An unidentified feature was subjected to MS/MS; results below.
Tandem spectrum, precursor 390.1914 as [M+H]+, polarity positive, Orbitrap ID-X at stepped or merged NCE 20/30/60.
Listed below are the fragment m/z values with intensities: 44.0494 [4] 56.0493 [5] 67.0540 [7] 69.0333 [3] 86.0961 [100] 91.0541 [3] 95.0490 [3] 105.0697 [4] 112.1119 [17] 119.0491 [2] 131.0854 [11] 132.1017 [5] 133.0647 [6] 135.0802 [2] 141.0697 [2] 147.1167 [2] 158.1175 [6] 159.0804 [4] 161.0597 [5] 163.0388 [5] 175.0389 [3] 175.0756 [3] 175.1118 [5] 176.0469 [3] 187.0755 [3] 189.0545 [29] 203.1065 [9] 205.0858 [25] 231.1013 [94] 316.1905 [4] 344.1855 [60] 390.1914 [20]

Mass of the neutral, [M+H]+ basis: 390.1914 - 1.0073 = 389.1841 Da
Accurate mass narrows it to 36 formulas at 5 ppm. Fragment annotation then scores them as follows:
C12H29FN5O6P +0.4 ppm, 76%
C21H27NO6 +0.7 ppm, 100%
C14H27N7O4S -1.0 ppm, 70%
C11H25F2N7O6 +1.8 ppm, 79%
C13H30F2N5O2PS +3.9 ppm, 75%
Scoring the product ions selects C21H27NO6 (mass error +0.7 ppm, RDBE 9).
Observed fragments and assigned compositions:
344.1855 C20H26NO4+, loss of formic acid (or H2O + CO) (CH2O2)
231.1013 C14H15O3+, loss of C7H13NO3
205.0858 C12H13O3+, loss of C9H15NO3
189.0545 C11H9O3+, loss of C10H19NO3
131.0854 C10H11+, loss of C11H17NO6
112.1119 C7H14N+, loss of C14H14O6
86.0961 C5H12N+, loss of C16H16O6; leucine/isoleucine immonium
Substructures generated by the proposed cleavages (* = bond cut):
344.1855 *C(CC(C)C)NC(=O)C(C)Oc1ccc2c(CCC)cc(=O)oc2c1
231.1013 *C(C)Oc1ccc2c(CCC)cc(=O)oc2c1
205.0858 *Oc1ccc2c(CCC)cc(=O)oc2c1
86.0961 *NC(*)CC(C)C
Verdict: O=C(NC(CC(C)C)C(=O)O)C(C)Oc1ccc2c(CCC)cc(=O)oc2c1 (formula C21H27NO6).
Class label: Organic acids and derivatives / Carboxylic acids and derivatives
